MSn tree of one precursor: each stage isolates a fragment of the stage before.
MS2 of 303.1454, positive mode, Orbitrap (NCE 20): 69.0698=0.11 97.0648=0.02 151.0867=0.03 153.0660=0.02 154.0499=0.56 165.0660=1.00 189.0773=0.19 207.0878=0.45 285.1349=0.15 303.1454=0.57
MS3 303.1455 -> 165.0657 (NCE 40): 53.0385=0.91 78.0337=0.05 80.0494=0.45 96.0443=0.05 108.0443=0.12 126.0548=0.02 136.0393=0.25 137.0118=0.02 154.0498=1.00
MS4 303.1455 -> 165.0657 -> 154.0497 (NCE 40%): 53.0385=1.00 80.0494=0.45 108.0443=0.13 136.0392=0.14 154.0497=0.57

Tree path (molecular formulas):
C15H19N4O3+ -(C7H10N2O)-> C8H9N2O2+
1. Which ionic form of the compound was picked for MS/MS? [M+H]+
2. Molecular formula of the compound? C15H18N4O3
3. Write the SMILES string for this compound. O=C(NCc1noc(C2CCCC2)n1)c1coc(C2CC2)n1
